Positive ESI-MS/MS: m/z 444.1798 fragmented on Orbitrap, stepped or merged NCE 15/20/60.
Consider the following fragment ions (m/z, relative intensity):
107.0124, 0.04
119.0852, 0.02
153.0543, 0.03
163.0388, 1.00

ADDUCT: [M+H]+
FORMULA: C27H25NO5
SMILES: Cc1ccc(C)c(CN2C(=O)C(O)(CC(=O)c3ccc4c(c3)OCCO4)c3ccccc32)c1
